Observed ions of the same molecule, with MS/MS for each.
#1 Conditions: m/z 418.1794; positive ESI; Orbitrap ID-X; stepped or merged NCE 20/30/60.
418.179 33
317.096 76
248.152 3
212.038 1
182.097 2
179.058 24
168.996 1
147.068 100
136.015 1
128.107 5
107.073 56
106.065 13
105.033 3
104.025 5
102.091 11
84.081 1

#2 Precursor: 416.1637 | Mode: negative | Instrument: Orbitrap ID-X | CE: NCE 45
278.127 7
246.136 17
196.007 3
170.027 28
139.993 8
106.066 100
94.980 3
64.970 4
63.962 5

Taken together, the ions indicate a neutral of 417.1721 from 418.1794 as [M+H]+, 417.1710 from 416.1637 as [M-H]-.
Which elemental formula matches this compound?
C21H27N3O4S
Major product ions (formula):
from the [M+H]+ precursor, 317.096 C16H17N2O3S+, 147.068 C9H9NO+, 107.073 C7H9N+, 106.065 C7H8N+, 102.091 C5H12NO+
Tentative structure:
CC1CN(CCNC(=O)c2cccc(S(=O)(=O)N(C)c3ccccc3)c2)CCO1
